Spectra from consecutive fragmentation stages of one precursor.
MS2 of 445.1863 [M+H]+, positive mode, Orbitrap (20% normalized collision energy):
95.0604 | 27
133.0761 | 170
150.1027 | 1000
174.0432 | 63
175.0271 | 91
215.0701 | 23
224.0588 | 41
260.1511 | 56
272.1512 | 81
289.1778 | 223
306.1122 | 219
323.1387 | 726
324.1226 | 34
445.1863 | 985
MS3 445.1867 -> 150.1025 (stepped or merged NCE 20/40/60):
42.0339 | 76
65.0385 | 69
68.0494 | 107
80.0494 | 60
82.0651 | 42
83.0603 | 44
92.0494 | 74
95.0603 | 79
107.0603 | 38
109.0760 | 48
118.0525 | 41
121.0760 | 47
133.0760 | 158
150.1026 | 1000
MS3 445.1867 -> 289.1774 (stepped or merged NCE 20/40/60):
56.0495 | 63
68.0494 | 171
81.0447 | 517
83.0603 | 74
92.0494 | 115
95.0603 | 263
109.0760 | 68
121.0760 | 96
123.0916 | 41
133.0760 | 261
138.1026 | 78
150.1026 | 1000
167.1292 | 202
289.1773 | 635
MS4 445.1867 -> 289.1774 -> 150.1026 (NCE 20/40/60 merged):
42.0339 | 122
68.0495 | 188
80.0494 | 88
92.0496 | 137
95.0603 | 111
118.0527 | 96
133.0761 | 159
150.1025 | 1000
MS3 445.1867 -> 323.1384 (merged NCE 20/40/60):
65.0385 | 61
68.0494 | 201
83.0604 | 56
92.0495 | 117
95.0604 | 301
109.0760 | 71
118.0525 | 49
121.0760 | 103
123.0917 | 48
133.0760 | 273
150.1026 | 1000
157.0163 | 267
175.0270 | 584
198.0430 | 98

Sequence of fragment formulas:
C20H26ClN8O2+ -(C12H14ClN5O2)-> C8H12N3+
C20H26ClN8O2+ -(C6H5ClN2O)-> C14H21N6O+ -(C6H9N3O)-> C8H12N3+
C20H26ClN8O2+ -(C6H6N2O)-> C14H20ClN6O+
Q: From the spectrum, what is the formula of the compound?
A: C20H25ClN8O2
Q: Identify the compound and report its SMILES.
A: CCc1n[nH]c(C(=O)N2CC(NC(=O)CCc3cn[nH]c3)C(c3cnn(C)c3)C2)c1Cl
